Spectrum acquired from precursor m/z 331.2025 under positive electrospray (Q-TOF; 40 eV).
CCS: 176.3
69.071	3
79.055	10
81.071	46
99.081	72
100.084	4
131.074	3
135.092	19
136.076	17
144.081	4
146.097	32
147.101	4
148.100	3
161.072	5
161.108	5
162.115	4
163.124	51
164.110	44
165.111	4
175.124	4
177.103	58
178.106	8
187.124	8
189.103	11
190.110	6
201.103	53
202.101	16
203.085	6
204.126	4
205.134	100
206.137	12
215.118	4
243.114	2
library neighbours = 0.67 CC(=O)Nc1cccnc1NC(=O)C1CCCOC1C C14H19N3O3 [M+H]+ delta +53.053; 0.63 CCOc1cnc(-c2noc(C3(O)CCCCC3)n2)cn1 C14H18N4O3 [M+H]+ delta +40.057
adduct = [M+H]+
formula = C19H26N2O3
groups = amide, benzene ring
smiles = CC(=O)Nc1ccc(C)c2c1CCCN2C(=O)C1CC(C)CCO1
